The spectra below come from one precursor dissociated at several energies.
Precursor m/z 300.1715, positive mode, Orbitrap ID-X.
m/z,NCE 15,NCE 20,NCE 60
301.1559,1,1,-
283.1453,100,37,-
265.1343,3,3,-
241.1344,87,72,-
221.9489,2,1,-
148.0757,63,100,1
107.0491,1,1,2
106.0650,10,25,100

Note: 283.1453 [C17H19N2O2+] is the top peak at low CE, replaced by 106.0650 [C7H8N+] once the energy is high.
adduct: [M+NH4]+
formula: C17H18N2O2
smiles: CC(=O)Nc1ccc(Cc2ccc(NC(C)=O)cc2)cc1
